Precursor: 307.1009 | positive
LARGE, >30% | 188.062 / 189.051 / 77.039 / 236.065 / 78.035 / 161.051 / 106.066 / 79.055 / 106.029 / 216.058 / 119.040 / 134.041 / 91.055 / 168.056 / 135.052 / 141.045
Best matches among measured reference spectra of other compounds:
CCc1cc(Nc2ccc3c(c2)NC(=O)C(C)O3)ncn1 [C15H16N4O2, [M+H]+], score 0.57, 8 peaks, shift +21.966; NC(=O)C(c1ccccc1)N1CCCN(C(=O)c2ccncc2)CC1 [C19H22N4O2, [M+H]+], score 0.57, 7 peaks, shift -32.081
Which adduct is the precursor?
[M+H]+
Formula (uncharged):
C14H12F2N4O2
Ion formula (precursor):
C14H13F2N4O2+
Assign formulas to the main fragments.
236.065 C11H8F2N3O+, 168.056 C10H6N3+, 141.045 C9H5N2+, 106.029 C6H4NO+
Assigned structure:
CC1Oc2ccc(Nc3cc(C(F)F)ncn3)cc2NC1=O
MS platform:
Bruker timsTOF Pro 2
Which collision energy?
60 eV
CCS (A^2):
174.7
